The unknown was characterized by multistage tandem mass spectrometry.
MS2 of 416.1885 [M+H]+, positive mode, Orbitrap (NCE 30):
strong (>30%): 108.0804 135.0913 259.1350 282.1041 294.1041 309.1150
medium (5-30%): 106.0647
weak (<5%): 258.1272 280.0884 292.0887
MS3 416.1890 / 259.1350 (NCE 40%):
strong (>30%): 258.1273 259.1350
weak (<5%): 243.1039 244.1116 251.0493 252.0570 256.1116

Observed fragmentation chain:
C26H27ClN3+, minus C7H10ClN2 gives C19H17N+
Give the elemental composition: C26H26ClN3
Which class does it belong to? Benzocycloheptapyridines
Q: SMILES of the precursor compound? Cc1cncc(CN2CCC(=C3c4ccc(Cl)cc4CCc4cccnc43)CC2)c1
Common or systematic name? Rupatadine
